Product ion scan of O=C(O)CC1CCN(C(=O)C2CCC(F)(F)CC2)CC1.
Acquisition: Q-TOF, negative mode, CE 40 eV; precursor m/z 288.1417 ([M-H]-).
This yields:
MID, 5 to 30%: m/z 142.088 [C7H12NO2-] 196.114 [C11H15FNO-] 175.113 [C12H15O-] 224.146 [C13H19FNO-] 124.077 [C7H10NO-] 121.065 [C8H9O-] 120.058 [C8H8O-] 79.056 [C6H7-] 202.124 [C13H16NO-] 244.152 [C13H20F2NO-] 107.050 [C7H7O-]
HIGH, over 30%: m/z 204.140 [C13H18NO-]
Ion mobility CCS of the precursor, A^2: 176.9
